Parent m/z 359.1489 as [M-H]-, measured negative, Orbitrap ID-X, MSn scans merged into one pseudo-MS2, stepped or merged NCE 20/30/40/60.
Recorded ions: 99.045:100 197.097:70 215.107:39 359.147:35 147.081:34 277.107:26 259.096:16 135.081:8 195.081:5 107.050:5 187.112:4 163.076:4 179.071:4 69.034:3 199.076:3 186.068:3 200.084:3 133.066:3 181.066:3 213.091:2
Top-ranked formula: C20H24O6. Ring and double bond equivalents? 9. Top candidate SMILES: C(=O)(OC1C(C)=CC(=O)C=C(C)CC2OC(=O)C(=C)C2C1O)C(C)=CC.
